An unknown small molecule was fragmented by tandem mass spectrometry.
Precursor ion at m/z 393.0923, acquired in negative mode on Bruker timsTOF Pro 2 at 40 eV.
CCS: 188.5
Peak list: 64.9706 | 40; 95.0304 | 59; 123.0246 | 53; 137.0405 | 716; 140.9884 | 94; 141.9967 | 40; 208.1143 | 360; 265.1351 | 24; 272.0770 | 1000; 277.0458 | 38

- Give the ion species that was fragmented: [M-H]-
- Which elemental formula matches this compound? C18H19FN2O5S
- Write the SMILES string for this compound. CC1(C)COC(c2cccc(F)c2)CN1S(=O)(=O)c1cncc(C(=O)O)c1
